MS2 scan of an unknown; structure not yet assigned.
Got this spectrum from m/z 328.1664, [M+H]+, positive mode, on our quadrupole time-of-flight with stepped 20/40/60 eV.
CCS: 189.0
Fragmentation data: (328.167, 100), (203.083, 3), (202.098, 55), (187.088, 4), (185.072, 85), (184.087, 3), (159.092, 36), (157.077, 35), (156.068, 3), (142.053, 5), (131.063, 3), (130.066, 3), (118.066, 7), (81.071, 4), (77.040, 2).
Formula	C18H21N3O3
Smiles	Cc1nc2ccc(C(=O)NC3CCC(C(=O)O)CC3)cc2nc1C
